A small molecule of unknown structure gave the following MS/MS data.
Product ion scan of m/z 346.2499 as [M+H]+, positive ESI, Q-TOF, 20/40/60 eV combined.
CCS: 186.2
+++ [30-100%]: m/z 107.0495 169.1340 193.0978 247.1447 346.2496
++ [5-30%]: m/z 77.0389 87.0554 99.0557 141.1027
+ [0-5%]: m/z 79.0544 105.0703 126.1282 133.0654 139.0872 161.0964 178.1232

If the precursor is [M+H]+, then M = 346.2499 - 1.0073 = 345.2426 Da.
Candidates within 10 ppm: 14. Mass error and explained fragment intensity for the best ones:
C17H32FN3O3 -0.4 ppm, 44%
C20H31N3O2 +2.9 ppm, 100%
C13H28FN9O +7.4 ppm, 73%
Best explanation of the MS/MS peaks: C20H31N3O2 (+2.9 ppm, RDBE 7).
Fragment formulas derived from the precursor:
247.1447 C14H19N2O2+, loss of C6H13N
193.0978 C10H13N2O2+, loss of C10H19N
169.1340 C9H17N2O+, loss of C11H15NO
141.1027 C7H13N2O+, loss of C13H19NO
126.1282 C8H16N+, loss of C12H16N2O2
107.0495 C7H7O+, loss of C13H25N3O
99.0557 C4H7N2O+, loss of C16H25NO
87.0554 C3H7N2O+, loss of C17H25NO
77.0389 C6H5+, loss of C14H27N3O2; phenyl
Fragmentation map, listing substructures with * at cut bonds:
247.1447 *CCNC(=O)N(Cc1cccc(O)c1)CC1CC1
169.1340 *C(=O)NCCN1CCCCC1C
126.1282 *CCN1CCCCC1C
107.0495 *Cc1cccc(O)c1
Our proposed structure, CC1CCCCN1CCNC(=O)N(Cc1cccc(O)c1)CC1CC1, matches the formula C20H31N3O2.
